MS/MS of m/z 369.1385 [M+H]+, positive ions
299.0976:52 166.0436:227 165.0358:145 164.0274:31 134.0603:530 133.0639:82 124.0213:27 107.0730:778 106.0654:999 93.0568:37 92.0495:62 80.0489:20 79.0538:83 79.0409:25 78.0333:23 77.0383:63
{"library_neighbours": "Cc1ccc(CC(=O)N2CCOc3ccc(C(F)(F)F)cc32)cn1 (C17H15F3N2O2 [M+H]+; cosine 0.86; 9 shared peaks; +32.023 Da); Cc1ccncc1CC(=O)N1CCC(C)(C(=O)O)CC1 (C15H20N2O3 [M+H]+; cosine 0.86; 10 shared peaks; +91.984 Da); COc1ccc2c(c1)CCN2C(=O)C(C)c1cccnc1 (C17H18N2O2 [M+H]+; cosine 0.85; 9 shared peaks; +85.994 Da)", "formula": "C19H20N4O2S", "fragments": "134.0603 C8H8NO+, 107.0730 C7H9N+, 106.0654 C7H8N+", "smiles": "CCCC(=O)Nc1nc2ccc(NC(=O)Cc3cnccc3C)cc2s1", "instrument": "Bruker timsTOF Pro 2", "collision_energy": "60 eV", "ccs": "192.5"}
